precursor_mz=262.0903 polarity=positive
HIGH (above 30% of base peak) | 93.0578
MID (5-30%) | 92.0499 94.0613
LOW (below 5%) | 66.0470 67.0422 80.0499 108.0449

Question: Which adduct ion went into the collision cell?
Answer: [M+H]+
Question: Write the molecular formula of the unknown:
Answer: C14H15NO2S
Question: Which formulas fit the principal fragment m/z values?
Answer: 93.0578 C6H7N+, 92.0499 C6H6N+
Question: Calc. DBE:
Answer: 8
Question: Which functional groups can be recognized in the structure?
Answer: sulfone, benzene ring, pyridine
Question: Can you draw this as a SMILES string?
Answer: c1(C)ccc(C)cc1S(=O)(=O)Cc1ccncc1
Question: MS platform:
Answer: Bruker timsTOF Pro 2
Question: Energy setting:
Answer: 40 eV
Question: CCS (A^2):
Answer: 164.0
